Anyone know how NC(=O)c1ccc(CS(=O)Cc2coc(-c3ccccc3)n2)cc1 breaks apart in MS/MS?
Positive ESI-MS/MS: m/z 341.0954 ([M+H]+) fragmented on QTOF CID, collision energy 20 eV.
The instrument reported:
dominant	158.0604 [C10H8NO+],159.0681 [C10H9NO+]
intermediate	103.0547 [C8H7+],130.0659 [C9H8N+],134.0604 [C8H8NO+],166.0327 [C8H8NOS+],207.0356 [C10H9NO2S+],341.0961 [C18H17N2O3S+]
